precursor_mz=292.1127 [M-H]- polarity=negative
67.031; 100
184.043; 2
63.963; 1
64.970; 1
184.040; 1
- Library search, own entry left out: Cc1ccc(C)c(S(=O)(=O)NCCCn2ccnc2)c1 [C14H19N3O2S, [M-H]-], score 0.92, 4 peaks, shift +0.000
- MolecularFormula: C14H19N3O2S
- Resolved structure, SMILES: Cc1ccc(C)c(S(=O)(=O)NC(C)Cn2cccn2)c1
- Instrument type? Bruker timsTOF Pro 2
- Collision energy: 40 eV
- CCS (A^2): 166.9
